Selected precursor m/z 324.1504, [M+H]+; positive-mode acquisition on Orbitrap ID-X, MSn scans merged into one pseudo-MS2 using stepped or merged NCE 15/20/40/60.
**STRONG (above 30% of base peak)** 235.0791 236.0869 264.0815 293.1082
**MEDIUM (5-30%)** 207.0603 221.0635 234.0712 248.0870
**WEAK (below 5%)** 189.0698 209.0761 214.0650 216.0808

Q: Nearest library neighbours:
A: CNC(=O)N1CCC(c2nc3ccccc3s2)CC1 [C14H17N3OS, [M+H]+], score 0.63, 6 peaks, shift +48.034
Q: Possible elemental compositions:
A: C12H26N3O3PS (-0.4 ppm), C19H18FN3O (-0.8 ppm), C10H21N5O7 (-3.0 ppm), C14H21N5O2S (+4.7 ppm); 19 CHNOPSFCl formulas within 5 ppm
Q: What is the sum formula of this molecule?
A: C19H18FN3O
Q: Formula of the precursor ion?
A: C19H19FN3O+
Q: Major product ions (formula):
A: 293.1082 C18H14FN2O+; 264.0815 C17H11FNO+; 236.0869 C16H11FN+; 235.0791 C16H10FN+; 234.0712 C16H9FN+
Q: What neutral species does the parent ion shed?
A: CH5N (methylamine) to 293.1082
Q: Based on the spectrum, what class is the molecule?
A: Indoles and derivatives / Indoles
Q: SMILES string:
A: CNCc1ccc(-c2[nH]c3cc(F)cc4c3c2CCNC4=O)cc1
Q: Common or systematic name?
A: Rucaparib
